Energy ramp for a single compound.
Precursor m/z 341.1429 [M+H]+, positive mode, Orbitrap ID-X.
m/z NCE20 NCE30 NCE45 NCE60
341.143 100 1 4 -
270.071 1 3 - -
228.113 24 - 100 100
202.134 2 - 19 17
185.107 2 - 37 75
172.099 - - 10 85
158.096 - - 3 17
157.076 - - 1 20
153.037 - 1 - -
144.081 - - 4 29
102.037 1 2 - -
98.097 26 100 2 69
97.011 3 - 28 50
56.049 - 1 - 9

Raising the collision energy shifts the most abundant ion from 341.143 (C18H21N4OS+) to 228.113 (C13H14N3O+).
- Which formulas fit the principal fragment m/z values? 228.113 C13H14N3O+; 202.134 C12H16N3+; 185.107 C12H13N2+; 172.099 C11H12N2+; 157.076 C10H9N2+; 97.011 C5H5S+
- Determine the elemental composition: C18H20N4OS
- Elucidated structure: c1cc(-c2ccnn2C)ccc1CCNC(=O)NCc1cccs1
- Any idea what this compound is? 1-{2-[4-(1-methyl-1H-pyrazol-5-yl)phenyl]ethyl}-3-[(thiophen-2-yl)methyl]urea
